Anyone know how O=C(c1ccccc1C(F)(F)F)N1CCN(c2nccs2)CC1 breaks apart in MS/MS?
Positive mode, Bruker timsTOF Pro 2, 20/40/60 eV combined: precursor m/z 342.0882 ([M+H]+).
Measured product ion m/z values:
**Dominant [>30%]** 173.0217 [C8H4F3O+], 145.0267 [C7H4F3+], 342.0898 [C15H15F3N3OS+]
**Minor [<5%]** 153.0487, 95.0296, 322.0829 [C15H14F2N3OS+]
